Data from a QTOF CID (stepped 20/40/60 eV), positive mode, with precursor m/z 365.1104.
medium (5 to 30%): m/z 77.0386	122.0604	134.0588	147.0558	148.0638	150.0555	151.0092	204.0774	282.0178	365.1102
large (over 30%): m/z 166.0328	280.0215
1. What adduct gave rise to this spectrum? [M+H]+
2. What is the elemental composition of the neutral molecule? C16H20N4O2S2
3. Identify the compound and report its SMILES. C1(NC(=O)CSc2nnc(Nc3ccccc3OC)s2)CCCC1
